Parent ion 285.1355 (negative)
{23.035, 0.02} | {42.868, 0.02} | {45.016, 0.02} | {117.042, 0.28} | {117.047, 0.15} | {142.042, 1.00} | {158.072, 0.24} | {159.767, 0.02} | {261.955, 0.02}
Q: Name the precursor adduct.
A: [M-H]-
Q: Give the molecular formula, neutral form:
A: C15H18N4O2
Q: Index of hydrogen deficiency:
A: 9
Q: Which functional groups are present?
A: carboxylic acid; benzene ring; piperidine; pyrimidine
Q: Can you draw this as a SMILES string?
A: CNc1nc(N2CCCC(C(=O)O)C2)nc2ccccc12
Q: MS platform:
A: Bruker timsTOF Pro 2
Q: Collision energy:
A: 60 eV
Q: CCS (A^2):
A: 240.7
